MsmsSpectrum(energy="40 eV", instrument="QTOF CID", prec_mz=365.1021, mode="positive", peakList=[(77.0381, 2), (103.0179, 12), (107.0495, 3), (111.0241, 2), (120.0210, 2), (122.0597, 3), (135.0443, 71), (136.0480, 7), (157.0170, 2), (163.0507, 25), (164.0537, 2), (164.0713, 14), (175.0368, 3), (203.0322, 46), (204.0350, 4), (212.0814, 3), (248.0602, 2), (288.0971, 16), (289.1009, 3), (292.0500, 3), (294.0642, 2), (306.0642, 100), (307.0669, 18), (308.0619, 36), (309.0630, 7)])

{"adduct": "[M+H]+", "neutral_mass": "364.0938", "formula": "C16H17ClN4O4", "fragments": "306.0642 C14H13ClN3O3+, 212.0814 C12H10N3O+, 135.0443 C8H7O2+, 107.0495 C7H7O+, 103.0179 C7H3O+", "rdbe": "10", "smiles": "CNC(=O)CN(C)c1cnn(-c2ccc(C(=O)OC)cc2)c(=O)c1Cl"}
